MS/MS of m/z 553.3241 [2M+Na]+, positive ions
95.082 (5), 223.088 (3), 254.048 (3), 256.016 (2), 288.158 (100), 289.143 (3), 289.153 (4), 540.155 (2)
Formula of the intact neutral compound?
C15H23NO3
Major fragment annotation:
288.158 C15H23NNaO3+
List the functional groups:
amide; methoxy; benzene ring
Any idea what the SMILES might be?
COCCN(CCOC)C(=O)c1cccc(C)c1C
Instrument:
Bruker timsTOF Pro 2
Which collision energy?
60 eV
Collision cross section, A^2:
236.9
